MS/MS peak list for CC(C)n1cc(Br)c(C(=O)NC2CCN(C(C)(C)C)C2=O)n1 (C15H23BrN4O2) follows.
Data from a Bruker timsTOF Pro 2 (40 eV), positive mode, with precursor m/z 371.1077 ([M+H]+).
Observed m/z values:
(84.045, 26) <C4H6NO+>
(171.951, 4) <C4H3BrN3+>
(172.935, 73) <C4H2BrN2O+>
(213.998, 15) <C7H9BrN3+>
(214.982, 100) <C7H8BrN2O+>
(240.015, 7) <C9H11BrN3+>
(255.025, 3) <C9H12BrN4+>
(258.026, 2) <C9H13BrN3O+>
(269.040, 35) <C10H14BrN4+>
(297.035, 21) <C11H14BrN4O+>
(315.047, 4) <C11H16BrN4O2+>
Ion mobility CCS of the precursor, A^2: 185.3
